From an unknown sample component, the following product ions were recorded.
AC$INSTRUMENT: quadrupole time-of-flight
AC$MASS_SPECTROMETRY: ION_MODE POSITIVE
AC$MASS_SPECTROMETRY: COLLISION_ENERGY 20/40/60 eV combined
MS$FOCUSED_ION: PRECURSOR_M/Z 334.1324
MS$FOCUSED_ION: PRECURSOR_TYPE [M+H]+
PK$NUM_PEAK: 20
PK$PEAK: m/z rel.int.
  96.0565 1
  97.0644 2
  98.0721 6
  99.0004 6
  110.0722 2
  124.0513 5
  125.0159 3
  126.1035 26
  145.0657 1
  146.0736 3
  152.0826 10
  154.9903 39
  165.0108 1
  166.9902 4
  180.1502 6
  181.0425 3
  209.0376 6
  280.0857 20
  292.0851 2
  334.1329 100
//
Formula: C17H20ClN3O2
Groups: amide; benzene ring; pyrazole; aryl chloride
Smiles: CCn1ncc(C)c1NC(=O)c1c(Cl)cccc1OCC1CC1
